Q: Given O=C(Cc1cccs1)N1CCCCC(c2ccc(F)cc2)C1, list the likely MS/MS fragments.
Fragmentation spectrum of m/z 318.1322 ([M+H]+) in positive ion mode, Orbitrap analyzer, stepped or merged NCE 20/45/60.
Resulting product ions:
318.1325/100 [C18H21FNOS+] 109.0448/55 [C7H6F+] 97.0107/22 [C5H5S+] 135.0606/12 [C9H8F+] 194.1340/9 [C12H17FN+] 220.1135/6 [C13H15FNO+]
99.0263/5 [C5H7S+] 98.0599/4 [C5H8NO+] 125.0056/3 [C6H5OS+] 70.0651/3 [C4H8N+] 149.0763/3 [C10H10F+] 126.0371/3 [C6H8NS+]
98.0963/2 [C6H12N+] 192.1185/2 [C12H15FN+] 81.0697/2 [C6H9+]
